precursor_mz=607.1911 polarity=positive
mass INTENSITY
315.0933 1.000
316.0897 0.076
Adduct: [2M+Na]+
Formula: C15H14F2N2O2
Rdbe: 9
Instrument: Bruker timsTOF Pro 2
Collision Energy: stepped 20/40 eV
Ccs: 254.1
